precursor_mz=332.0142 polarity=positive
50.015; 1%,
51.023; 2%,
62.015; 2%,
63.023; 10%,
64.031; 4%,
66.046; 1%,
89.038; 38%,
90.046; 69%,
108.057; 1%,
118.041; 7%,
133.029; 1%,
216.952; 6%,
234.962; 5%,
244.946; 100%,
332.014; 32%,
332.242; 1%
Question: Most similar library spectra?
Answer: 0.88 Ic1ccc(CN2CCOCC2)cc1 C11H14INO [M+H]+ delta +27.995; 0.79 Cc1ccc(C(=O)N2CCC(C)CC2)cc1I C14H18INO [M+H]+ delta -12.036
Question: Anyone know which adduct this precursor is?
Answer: [M+H]+
Question: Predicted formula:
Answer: C12H14INO2
Question: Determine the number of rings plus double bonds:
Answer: 6
Question: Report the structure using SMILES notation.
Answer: Cc1ccc(C(=O)N2CCOCC2)cc1I
Question: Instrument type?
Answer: Orbitrap ID-X, MSn scans merged into one pseudo-MS2
Question: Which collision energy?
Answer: stepped or merged NCE 20/30/40/60
